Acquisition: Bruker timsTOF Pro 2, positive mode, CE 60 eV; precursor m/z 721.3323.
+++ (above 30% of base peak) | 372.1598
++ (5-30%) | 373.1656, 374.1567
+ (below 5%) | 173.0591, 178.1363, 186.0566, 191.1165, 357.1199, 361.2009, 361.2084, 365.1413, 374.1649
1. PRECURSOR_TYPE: [2M+Na]+
2. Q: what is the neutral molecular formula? C19H27NO3S
3. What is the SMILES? CCC(c1ccccc1)C1CCCN1C(=O)CC1CCS(=O)(=O)C1
